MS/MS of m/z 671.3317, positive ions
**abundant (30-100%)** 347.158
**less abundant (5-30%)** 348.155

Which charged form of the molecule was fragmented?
[2M+Na]+
Which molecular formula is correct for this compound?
C17H20N6O
Degrees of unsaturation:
11
Instrument:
Bruker timsTOF Pro 2
CE:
20 eV
Collision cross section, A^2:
268.9
